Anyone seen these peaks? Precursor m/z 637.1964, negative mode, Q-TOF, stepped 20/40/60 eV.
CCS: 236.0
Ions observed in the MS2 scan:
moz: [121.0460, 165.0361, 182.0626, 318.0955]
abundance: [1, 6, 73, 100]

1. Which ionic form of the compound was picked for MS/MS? [2M-H]-
2. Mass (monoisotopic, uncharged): 319.1020
3. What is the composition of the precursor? C34H29F4N2O6-
4. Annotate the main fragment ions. 182.0626 C9H9FNO2-; 165.0361 C9H6FO2-
5. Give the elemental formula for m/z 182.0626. C9H9FNO2-
6. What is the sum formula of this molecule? C17H15F2NO3
7. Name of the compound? 3-(4-fluorophenyl)-2-[2-(3-fluorophenyl)acetamido]propanoic acid
8. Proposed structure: C(C(=O)NC(Cc1ccc(F)cc1)C(=O)O)c1cccc(F)c1
